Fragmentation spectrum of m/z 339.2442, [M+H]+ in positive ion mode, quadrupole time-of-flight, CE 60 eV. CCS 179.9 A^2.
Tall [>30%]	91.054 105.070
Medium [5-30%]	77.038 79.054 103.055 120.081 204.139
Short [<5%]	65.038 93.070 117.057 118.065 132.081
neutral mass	338.2358
precursor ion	C22H31N2O+
fragments	105.070 C8H9+, 91.054 C7H7+, 79.054 C6H7+
diagnostic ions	91.054 = benzyl/tropylium, 77.038 = phenyl
formula	C22H30N2O
rdbe	9
groups	alcohol; secondary amine; tertiary amine; benzene ring; piperidine
smiles	CCC(NCc1ccccc1CN1CCC(O)CC1)c1ccccc1
